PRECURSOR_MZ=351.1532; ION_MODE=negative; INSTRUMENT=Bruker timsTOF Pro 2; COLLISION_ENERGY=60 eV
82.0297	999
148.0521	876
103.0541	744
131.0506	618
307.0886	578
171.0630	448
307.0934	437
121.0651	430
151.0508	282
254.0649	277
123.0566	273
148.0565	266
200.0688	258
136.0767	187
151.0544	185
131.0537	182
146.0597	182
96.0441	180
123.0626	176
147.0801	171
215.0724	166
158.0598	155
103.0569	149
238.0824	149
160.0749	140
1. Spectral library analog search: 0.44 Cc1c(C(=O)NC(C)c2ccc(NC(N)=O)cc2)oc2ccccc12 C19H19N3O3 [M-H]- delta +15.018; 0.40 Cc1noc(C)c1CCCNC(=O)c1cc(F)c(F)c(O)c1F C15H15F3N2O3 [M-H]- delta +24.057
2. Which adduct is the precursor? [M-H]-
3. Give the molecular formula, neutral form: C18H22F2N2O3
4. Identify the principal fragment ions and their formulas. 148.0521 C9H8O2-, 103.0541 C8H7-, 82.0297 C4H4NO-
5. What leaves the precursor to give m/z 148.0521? C9H13F2N2O
6. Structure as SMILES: Cc1cc(C(=O)NC2CCC(=O)NC23CCC3)cc(C)c1OC(F)F
